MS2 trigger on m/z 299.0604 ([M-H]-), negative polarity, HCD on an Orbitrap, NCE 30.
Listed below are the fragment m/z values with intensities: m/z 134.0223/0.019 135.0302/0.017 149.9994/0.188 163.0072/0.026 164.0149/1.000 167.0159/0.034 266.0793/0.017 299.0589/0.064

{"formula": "C14H12N4O2S", "smiles": "COc1ccc(C(=O)CSc2ncnc3nc[nH]c23)cc1"}
